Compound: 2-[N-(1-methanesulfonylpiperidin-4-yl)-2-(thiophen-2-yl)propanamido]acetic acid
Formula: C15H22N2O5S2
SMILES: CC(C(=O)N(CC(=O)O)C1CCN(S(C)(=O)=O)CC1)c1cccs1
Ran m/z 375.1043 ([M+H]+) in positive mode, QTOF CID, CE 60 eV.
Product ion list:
111.0273=1000 [C6H7S+]
84.0813=134 [C5H10N+]
77.0391=122
113.0232=68 [C5H5O3+]
67.0545=59 [C5H7+]
